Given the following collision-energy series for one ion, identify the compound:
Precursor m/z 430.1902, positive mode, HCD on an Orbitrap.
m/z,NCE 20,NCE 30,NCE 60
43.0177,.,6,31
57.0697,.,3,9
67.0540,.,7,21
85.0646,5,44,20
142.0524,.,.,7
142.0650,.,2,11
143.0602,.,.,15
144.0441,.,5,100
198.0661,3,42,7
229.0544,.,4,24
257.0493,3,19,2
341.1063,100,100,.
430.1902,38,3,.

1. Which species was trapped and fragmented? [M+H]+
2. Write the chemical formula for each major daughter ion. 341.1063 C17H17N4O2S+; 257.0493 C12H9N4OS+; 229.0544 C11H9N4S+; 85.0646 C5H9O+; 67.0540 C5H7+; 43.0177 C2H3O+
3. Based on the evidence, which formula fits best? C21H27N5O3S
4. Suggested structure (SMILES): COCCCNC(=O)CSc1nnc(-c2c[nH]c3ccccc23)n1CC1CCCO1
